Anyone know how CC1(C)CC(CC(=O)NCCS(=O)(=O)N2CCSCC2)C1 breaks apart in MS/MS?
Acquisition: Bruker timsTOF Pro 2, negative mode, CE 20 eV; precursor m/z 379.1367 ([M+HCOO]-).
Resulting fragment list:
above 30% of base peak: 273.128 [C12H21N2O3S-]	333.131 [C14H25N2O3S2-] | 5-30%: 166.000 [C4H8NO2S2-]	379.137
CCS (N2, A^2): 190.7
